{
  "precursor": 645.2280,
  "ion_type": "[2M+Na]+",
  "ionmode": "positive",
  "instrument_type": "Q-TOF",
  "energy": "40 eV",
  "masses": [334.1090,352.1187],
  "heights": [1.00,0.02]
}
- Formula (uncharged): C15H21NO4S
- Compute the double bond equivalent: 6
